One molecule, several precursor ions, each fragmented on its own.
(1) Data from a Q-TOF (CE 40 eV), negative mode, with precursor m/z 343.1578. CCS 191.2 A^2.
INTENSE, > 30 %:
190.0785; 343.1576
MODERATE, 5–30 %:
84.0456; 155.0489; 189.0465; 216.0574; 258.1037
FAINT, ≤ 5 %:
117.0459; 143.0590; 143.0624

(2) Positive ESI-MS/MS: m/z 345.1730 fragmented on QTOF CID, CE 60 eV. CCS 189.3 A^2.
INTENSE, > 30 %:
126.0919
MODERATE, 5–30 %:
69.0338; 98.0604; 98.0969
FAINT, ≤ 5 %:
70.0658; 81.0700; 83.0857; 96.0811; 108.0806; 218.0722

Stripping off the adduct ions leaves 344.1651 from 343.1578 as [M-H]-; 344.1657 from 345.1730 as [M+H]+.
{"formula": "C18H21FN4O2", "fragments": "from the [M+H]+ precursor, 126.0919 C7H12NO+; 98.0969 C6H12N+; 98.0604 C5H8NO+; 70.0658 C4H8N+; 69.0338 C4H5O+", "smiles": "O=C1CCCN1C(CC)C(=O)Nc1ccc(-n2cc(C)cn2)c(F)c1"}
